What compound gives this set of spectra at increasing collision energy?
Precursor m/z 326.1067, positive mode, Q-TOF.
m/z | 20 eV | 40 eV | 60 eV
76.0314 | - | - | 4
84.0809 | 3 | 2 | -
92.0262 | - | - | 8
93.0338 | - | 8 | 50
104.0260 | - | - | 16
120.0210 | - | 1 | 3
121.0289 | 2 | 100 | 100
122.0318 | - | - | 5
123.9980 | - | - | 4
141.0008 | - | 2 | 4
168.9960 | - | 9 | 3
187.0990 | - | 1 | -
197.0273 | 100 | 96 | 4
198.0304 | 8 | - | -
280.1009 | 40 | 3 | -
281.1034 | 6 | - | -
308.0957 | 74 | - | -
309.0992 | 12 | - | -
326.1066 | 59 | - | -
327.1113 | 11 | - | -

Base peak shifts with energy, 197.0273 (C9H9O3S+) first, then 121.0289 (C7H5O2+) at the top of the ramp.
{"adduct": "[M+H]+", "fragments": "308.0957 C15H18NO4S+, 280.1009 C14H18NO3S+, 197.0273 C9H9O3S+, 121.0289 C7H5O2+, 104.0260 C7H4O+, 93.0338 C6H5O+", "formula": "C15H19NO5S", "smiles": "CCS(=O)(=O)c1ccc(C(=O)N2CCCC(C(=O)O)C2)cc1"}
